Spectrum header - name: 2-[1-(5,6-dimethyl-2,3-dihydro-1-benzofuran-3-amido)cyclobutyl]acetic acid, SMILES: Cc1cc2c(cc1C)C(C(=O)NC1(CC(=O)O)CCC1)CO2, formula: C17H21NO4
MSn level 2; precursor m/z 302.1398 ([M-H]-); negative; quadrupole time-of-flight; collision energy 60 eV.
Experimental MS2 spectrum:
M/Z,Intensity
119.0503,0.02
121.0653,0.06
128.0722,0.18
145.0660,0.27
147.0816,1.00
161.0599,0.05
172.0741,0.02
Ion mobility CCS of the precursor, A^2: 176.3
